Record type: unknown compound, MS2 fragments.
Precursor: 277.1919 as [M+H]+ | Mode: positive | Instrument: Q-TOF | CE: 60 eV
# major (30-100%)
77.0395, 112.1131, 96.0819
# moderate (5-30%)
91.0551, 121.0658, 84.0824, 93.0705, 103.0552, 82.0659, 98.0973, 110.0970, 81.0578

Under [M+H]+, neutral M equals 277.1919 - 1.0073 = 276.1846 Da.
Against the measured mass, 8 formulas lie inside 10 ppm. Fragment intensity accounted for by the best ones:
C9H24N8S +0.6 ppm, 46%
C16H24N2O2 +3.1 ppm, 95%
C9H21FN8O +8.6 ppm, 46%
Given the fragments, C16H24N2O2 is the most plausible formula (+3.1 ppm; RDBE 6).
Explained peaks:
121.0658 C8H9O+, loss of C8H16N2O
112.1131 C7H14N+, loss of C9H11NO2
96.0819 C6H10N+, loss of C10H15NO2
91.0551 C7H7+, loss of C9H18N2O2
77.0395 C6H5+, loss of C10H20N2O2; phenyl
Each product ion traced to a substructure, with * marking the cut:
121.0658 *C(C)Oc1ccccc1
112.1131 *CC1(C)CCNCC1
96.0819 *C1(C)CCNCC1
77.0395 *c1ccccc1
Name: N-[(4-methylpiperidin-4-yl)methyl]-2-phenoxypropanamide; Formula: C16H24N2O2; SMILES: CC(Oc1ccccc1)C(=O)NCC1(C)CCNCC1
